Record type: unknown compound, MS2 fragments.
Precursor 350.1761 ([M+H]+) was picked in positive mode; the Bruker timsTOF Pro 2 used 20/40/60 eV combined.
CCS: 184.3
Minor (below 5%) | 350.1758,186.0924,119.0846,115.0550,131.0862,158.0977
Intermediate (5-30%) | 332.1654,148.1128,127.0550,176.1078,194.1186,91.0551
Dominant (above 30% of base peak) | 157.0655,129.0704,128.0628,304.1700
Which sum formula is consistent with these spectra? C22H23NO3
SMILES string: c1ccc(C(CC)(CNC(=O)C2C3Cc4ccccc4C32)C(=O)O)cc1
